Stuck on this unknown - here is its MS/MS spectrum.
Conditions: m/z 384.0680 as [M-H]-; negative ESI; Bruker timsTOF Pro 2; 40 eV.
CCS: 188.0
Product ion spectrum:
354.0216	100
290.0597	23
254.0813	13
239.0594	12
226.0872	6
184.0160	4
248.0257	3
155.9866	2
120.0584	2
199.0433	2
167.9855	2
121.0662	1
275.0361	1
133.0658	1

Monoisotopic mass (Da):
385.0751
Annotated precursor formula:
C17H19ClNO5S-
Which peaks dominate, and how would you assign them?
354.0216 C15H13ClNO5S-; 184.0160 C8H7ClNO2-
Assign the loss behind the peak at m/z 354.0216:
C2H6
Which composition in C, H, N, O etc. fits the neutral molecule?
C17H20ClNO5S
SMILES:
COc1cc(NS(=O)(=O)c2ccc(OC)c(C)c2C)c(OC)cc1Cl
